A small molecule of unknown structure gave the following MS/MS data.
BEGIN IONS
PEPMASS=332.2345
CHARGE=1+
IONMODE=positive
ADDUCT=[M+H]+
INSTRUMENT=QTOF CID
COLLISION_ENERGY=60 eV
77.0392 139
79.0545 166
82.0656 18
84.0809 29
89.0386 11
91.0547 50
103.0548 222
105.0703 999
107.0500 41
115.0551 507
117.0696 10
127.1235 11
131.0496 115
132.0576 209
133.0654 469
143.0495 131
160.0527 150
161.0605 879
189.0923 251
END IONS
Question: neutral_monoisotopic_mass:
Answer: 331.2260
Question: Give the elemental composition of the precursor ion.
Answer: C19H30N3O2+
Question: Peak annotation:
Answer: 189.0923 C12H13O2+; 161.0605 C10H9O2+; 133.0654 C9H9O+; 115.0551 C9H7+; 105.0703 C8H9+
Question: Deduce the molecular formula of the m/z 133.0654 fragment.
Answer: C9H9O+
Question: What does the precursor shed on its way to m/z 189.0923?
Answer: C7H17N3
Question: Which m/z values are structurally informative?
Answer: 77.0392 = phenyl
Question: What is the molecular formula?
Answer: C19H29N3O2
Question: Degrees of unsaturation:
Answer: 7
Question: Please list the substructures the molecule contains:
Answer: secondary amine, tertiary amine, benzene ring, piperazine, furan
Question: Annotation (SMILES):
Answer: CCOc1cccc2cc(C(C)NCC3CN(C)CCN3C)oc12
